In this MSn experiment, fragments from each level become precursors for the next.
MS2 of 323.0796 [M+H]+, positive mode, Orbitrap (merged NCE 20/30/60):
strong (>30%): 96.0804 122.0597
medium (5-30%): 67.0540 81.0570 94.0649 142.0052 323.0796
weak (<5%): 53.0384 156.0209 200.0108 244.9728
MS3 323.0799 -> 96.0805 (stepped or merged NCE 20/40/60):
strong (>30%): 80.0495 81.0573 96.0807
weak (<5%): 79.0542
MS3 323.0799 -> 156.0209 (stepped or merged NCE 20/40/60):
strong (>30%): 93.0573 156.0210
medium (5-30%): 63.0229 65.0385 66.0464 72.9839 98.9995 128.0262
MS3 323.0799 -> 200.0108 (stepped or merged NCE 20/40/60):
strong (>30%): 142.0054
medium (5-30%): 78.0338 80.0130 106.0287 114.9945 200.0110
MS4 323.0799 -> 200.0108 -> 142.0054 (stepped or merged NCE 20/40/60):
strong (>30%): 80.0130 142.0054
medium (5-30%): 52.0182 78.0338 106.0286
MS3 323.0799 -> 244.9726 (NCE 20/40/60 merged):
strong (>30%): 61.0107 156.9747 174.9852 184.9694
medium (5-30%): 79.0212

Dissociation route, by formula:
C15H16ClN2O4+ -(C9H6ClNO4)-> C6H10N+
C15H16ClN2O4+ -(C8H9NO3)-> C7H7ClNO+
C15H16ClN2O4+ -(C7H9NO)-> C8H7ClNO3+ -(C2H2O2)-> C6H5ClNO+
formula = C15H15ClN2O4
smiles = Cc1cc(C(=O)Nc2ccc(OCC(=O)O)c(Cl)c2)c(C)[nH]1
name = 2-[2-chloro-4-(2,5-dimethyl-1H-pyrrole-3-amido)phenoxy]acetic acid
